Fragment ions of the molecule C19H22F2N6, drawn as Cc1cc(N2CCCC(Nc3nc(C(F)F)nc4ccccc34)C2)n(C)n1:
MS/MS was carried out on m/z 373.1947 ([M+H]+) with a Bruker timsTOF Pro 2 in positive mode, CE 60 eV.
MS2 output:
m/z  Height
80.0496  0.06
83.0611  0.09
109.0767  0.08
110.0722  0.15
122.0720  0.20
124.0876  0.21
129.0452  0.28
148.0876  0.06
150.1030  0.09
162.1025  0.09
163.1103  0.07
170.0718  0.23
178.1346  0.14
179.0417  0.09
194.0715  0.05
208.0684  0.08
220.0684  1.00
222.1028  0.06
234.0837  0.17
262.1147  0.40
CCS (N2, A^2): 184.7
